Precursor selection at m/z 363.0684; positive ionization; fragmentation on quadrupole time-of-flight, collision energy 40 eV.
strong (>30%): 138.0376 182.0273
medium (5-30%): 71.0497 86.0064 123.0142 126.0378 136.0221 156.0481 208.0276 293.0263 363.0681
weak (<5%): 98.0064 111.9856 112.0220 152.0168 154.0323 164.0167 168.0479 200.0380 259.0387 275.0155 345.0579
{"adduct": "[M+H]+", "fragments": "208.0276 C9H7ClN3O+; 182.0273 C8H8NO2S+; 156.0481 C7H10NOS+; 138.0376 C7H8NS+; 136.0221 C7H6NS+; 126.0378 C6H8NS+; 123.0142 C6H5NS+; 71.0497 C4H7O+", "formula": "C16H15ClN4O2S", "smiles": "Cn1c(NC(=O)c2csc(C3CCCO3)n2)nc2cccc(Cl)c21"}
